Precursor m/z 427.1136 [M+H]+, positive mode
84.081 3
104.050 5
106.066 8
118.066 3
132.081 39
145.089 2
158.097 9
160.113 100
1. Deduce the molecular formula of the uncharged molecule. C21H23BrN4O
2. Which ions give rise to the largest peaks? 160.113 C11H14N+; 158.097 C11H12N+; 132.081 C9H10N+
3. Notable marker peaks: 84.081 = tetrahydropyridinium (piperidine type)
4. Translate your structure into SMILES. CN(Cc1nc(-c2cccc(Br)c2)no1)C1CCN(c2ccccc2)CC1
5. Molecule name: N-{[3-(3-bromophenyl)-1,2,4-oxadiazol-5-yl]methyl}-N-methyl-1-phenylpiperidin-4-amine
6. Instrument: Bruker timsTOF Pro 2
7. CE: 40 eV
8. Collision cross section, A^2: 185.7
